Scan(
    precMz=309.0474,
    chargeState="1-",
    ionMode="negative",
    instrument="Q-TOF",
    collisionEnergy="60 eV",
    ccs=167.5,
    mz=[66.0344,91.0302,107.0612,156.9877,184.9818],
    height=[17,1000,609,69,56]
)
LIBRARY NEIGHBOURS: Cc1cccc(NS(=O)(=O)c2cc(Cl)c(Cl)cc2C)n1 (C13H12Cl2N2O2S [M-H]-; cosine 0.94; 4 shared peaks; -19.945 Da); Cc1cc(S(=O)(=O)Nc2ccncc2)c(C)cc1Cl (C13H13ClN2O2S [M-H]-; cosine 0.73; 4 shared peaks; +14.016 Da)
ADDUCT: [M-H]-
FORMULA: C14H15ClN2O2S
PRECURSOR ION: C14H14ClN2O2S-
GROUPS: sulfonamide, benzene ring, pyridine, aryl chloride
SMILES: Cc1cccc(NS(=O)(=O)c2cc(C)c(Cl)cc2C)n1
